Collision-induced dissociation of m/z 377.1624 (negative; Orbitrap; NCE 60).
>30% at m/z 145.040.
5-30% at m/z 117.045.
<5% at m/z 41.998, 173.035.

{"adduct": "[M-H]-", "formula": "C21H22N4O3", "fragments": "145.040 C8H5N2O-; 117.045 C7H5N2-", "rdbe": "13", "smiles": "O=C(Cn1c(=O)[nH]c2ccccc21)N1CCCN(C(=O)c2ccccc2)CC1"}
